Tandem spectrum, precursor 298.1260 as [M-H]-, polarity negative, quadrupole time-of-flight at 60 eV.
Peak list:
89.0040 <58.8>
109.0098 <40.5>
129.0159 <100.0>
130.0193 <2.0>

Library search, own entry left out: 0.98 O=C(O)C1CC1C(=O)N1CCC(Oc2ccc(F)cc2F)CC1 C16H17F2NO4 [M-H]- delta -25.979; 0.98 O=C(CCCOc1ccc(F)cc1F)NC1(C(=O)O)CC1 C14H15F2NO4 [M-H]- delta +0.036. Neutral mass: 299.1333. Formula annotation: C15H19F2NO3. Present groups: carboxylic acid; tertiary amine; benzene ring; piperidine; aryl fluoride. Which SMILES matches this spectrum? CCC(C(=O)O)N1CCC(Oc2ccc(F)cc2F)CC1.
